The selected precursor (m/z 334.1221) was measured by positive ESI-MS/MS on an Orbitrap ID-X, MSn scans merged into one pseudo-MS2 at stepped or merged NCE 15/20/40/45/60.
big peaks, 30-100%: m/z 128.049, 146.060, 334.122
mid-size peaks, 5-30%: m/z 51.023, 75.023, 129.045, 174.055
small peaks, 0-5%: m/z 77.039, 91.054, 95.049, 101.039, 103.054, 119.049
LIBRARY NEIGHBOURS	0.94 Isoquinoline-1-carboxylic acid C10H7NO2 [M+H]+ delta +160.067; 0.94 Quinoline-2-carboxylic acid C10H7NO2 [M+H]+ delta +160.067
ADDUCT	[M+H]+
NEUTRAL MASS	333.1147
CANDIDATE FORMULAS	C16H19N3O3S (+0.3 ppm), C11H26Cl2N3O2P (+2.6 ppm), C10H25Cl2N5OS (-2.6 ppm), C13H17F2N3O5 (+3.6 ppm); 35 CHNOPSFCl formulas within 5 ppm
FORMULA	C16H19N3O3S
FRAGMENTS	128.049 C9H6N+, 77.039 C6H5+, 51.023 C4H3+
GROUPS	amide, sulfonamide, benzene ring, pyridine, piperazine
NAME	1-[4-(ethanesulfonyl)piperazine-1-carbonyl]isoquinoline
SMILES	CCS(=O)(=O)N1CCN(C(=O)c2nccc3ccccc23)CC1
